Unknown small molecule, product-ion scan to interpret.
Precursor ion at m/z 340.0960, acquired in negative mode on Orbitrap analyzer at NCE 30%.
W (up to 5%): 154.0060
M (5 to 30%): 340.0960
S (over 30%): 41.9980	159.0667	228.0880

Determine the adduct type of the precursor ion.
[M-H]-
Give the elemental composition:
C17H16ClN5O
functional_groups:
amide, benzene ring, pyrimidine, aryl chloride
What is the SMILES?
c1(C(=O)NCCNc2cc(-n3cccc3)ncn2)ccccc1Cl
